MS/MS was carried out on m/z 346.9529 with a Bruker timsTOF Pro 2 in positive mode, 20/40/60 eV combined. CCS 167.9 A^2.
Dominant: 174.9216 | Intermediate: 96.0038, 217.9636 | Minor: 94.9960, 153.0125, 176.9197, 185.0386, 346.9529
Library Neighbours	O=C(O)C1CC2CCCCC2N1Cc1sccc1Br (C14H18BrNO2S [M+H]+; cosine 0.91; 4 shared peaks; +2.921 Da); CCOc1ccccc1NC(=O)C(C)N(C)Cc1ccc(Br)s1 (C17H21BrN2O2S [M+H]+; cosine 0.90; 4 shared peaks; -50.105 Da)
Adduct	[M+H]+
Formula	C11H11BrN2O2S2
Groups	carboxylic acid, tertiary amine, thiophene, thiazole, aryl bromide
Smiles	CN(Cc1cc(Br)cs1)Cc1nc(C(=O)O)cs1
